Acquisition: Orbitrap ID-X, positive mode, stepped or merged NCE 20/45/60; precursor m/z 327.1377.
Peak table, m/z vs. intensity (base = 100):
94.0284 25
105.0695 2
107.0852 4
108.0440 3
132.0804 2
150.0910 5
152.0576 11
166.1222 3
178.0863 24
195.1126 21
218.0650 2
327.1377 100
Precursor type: [M+H]+. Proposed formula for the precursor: C15H23N2O4S+. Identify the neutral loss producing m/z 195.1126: C5H8O2S. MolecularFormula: C15H22N2O4S. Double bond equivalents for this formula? 6. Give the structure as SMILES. CC(C)Cc1cc(C(=O)NC2(C)CCS(=O)(=O)C2)cc(=O)[nH]1.
